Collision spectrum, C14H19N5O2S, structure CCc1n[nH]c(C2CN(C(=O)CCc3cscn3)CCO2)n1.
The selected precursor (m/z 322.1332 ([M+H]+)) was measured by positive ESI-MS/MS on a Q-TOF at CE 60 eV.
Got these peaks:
Peak m/z   rel_int    annotation
70.996     0.02
85.012     0.24
98.007     0.24       C4H4NS+
112.023    1.00       C5H6NS+
140.017    0.17       C6H6NOS+
